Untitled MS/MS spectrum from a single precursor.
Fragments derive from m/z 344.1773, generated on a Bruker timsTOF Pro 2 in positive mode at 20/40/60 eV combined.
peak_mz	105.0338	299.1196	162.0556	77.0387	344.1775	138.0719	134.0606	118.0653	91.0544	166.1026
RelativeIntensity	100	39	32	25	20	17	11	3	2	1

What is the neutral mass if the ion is [M+H]+? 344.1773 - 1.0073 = 343.1700 Da.
41 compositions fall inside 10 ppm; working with C19H22FN3O2 (+1.2 ppm; RDBE 10).
My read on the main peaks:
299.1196 C17H16FN2O2+, loss of dimethylamine or ethylamine (C2H7N)
162.0556 C9H8NO2+, loss of C10H15FN2
138.0719 C8H9FN+, loss of C11H14N2O2
105.0338 C7H5O+, loss of C12H18FN3O; benzoyl
77.0387 C6H5+, loss of C13H18FN3O2; phenyl
Annotated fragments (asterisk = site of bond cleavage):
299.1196 *C(CNC(=O)CNC(=O)c1ccccc1)c1cccc(F)c1
162.0556 *C(=O)CNC(=O)c1ccccc1
105.0338 *C(=O)c1ccccc1
77.0387 *c1ccccc1
Match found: C19H22FN3O2 / CN(C)C(CNC(=O)CNC(=O)c1ccccc1)c1cccc(F)c1
